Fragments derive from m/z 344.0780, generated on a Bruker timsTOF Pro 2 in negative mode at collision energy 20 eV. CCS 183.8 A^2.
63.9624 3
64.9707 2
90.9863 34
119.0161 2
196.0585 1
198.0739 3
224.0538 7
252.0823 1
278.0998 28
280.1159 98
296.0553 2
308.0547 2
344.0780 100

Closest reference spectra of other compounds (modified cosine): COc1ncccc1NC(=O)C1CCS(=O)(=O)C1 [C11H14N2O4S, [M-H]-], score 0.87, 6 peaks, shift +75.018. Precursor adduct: [M-H]-. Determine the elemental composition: C15H17F2NO4S. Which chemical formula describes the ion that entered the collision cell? C15H16F2NO4S-. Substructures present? amide; sulfone; benzene ring. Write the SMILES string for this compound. C1CC(C(=O)NC2CC2c2ccc(OC(F)F)cc2)CS1(=O)=O.
